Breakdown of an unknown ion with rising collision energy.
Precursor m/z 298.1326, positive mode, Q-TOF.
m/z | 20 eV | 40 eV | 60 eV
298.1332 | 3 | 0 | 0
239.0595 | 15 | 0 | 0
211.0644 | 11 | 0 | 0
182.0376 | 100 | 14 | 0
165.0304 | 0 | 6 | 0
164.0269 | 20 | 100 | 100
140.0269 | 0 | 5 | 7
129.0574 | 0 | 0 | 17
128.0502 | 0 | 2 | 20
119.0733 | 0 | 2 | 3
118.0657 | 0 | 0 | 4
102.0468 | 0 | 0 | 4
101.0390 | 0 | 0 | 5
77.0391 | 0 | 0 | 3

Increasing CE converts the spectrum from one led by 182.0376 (C9H9ClNO+) to one led by 164.0269 (C9H7ClN+).
How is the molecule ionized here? [M+H]+. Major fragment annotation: 239.0595 C11H12ClN2O2+, 211.0644 C10H12ClN2O+, 182.0376 C9H9ClNO+, 164.0269 C9H7ClN+, 129.0574 C9H7N+, 128.0502 C9H6N+. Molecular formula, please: C14H20ClN3O2. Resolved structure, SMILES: CCNc1ccc(Cl)cc1C(=O)NCC(=O)N(C)CC.
